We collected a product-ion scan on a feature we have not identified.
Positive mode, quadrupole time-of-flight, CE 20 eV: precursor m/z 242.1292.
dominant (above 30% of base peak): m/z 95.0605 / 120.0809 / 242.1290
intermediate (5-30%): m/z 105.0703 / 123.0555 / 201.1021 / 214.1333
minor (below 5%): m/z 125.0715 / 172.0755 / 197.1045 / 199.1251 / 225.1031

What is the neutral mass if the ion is [M+H]+? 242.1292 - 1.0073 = 241.1219 Da.
Mass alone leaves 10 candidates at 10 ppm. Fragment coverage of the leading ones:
C6H17ClFN7 +0.5 ppm, 50%
C14H15N3O +1.7 ppm, 99%
C11H16FN3O2 -3.0 ppm, 97%
C12H20NO2P -5.2 ppm, 40%
C7H12FN9 +8.1 ppm, 88%
The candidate C14H15N3O wins on explained fragment intensity; error +1.7 ppm, RDBE 9.
Taking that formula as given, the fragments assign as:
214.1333 C13H16N3+, loss of carbon monoxide (CO)
123.0555 C6H7N2O+, loss of C8H9N
120.0809 C8H10N+, loss of C6H6N2O
105.0703 C8H9+, loss of C6H7N3O
95.0605 C5H7N2+, loss of C9H9NO
Structural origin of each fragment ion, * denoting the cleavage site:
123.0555 *C(=O)c1cnc(C)cn1
120.0809 *NCc1cccc(C)c1
105.0703 *Cc1cccc(C)c1
95.0605 *c1cnc(C)cn1
Spectrum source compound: Cc1cccc(CNC(=O)c2cnc(C)cn2)c1, C14H15N3O.
